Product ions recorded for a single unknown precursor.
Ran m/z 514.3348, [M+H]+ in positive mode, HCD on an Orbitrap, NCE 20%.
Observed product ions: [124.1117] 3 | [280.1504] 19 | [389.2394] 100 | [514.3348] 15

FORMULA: C29H41F2N5O
SMILES: Cc1nnc(C(C)C)n1C1CC2CCC(C1)N2CCC(NC(=O)C1CCC(F)(F)CC1)c1ccccc1
NAME: Maraviroc
